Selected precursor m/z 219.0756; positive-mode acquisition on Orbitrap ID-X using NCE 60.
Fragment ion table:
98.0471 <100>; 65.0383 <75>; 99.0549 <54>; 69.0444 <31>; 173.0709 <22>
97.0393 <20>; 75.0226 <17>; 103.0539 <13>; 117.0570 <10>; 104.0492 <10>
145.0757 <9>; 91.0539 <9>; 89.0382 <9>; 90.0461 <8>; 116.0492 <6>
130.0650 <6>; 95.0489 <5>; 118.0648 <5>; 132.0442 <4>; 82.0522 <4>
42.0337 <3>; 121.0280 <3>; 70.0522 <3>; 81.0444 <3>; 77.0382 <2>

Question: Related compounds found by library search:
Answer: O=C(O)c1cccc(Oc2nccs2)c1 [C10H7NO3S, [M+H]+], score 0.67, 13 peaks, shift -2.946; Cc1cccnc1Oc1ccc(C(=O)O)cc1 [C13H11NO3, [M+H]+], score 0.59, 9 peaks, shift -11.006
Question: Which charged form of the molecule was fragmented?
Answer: [M+H]+
Question: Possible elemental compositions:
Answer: C7H14F3O2P (-0.1 ppm), C6H10F4N2O2 (+2.2 ppm), C11H10N2O3 (-3.8 ppm), C11H13ClF2 (+4.3 ppm); 7 CHNOPSFCl formulas within 5 ppm
Question: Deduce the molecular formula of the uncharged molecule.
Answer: C11H10N2O3
Question: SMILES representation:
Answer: c1cc(Oc2nccn2C)cc(C(=O)O)c1
